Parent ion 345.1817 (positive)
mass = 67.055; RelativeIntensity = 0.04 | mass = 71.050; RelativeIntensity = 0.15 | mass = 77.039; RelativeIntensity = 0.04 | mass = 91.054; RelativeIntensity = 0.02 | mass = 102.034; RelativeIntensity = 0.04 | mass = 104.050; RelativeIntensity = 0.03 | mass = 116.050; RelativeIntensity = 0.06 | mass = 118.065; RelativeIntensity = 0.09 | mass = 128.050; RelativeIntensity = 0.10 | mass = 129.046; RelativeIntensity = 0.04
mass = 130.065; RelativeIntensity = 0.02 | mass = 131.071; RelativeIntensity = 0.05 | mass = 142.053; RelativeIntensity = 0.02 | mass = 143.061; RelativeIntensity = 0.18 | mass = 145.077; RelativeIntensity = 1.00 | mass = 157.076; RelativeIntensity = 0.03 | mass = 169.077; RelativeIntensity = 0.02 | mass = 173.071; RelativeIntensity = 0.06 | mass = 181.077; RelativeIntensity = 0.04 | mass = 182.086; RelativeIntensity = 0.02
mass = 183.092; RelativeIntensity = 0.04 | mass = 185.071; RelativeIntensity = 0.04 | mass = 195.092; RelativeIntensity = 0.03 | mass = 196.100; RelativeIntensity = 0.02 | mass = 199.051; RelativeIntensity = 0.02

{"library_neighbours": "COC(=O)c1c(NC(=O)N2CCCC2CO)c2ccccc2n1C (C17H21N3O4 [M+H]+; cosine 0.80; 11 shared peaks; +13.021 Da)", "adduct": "[M+H]+", "candidate_formulas": "C14H27F3N2O2S (-0.3 ppm), C16H31ClF2OS (-2.3 ppm), C19H24N2O4 (+2.4 ppm), C9H26Cl2N10 (+7.3 ppm), C18H27F2O2P (+8.0 ppm); 52 CHNOPSFCl formulas within 10 ppm", "formula": "C19H24N2O4", "precursor_ion": "C19H25N2O4+", "fragments": "173.071 C10H9N2O+; 145.077 C9H9N2+; 143.061 C9H7N2+; 128.050 C9H6N+; 71.050 C4H7O+", "groups": "ester; amide; methoxy; benzene ring; indole", "smiles": "CCOC1CC(CC(=O)Nc2c(C(=O)OC)n(C)c3ccccc23)C1", "name": "methyl 3-[2-(3-ethoxycyclobutyl)acetamido]-1-methyl-1H-indole-2-carboxylate", "instrument": "Bruker timsTOF Pro 2", "collision_energy": "60 eV", "ccs": "182.7"}
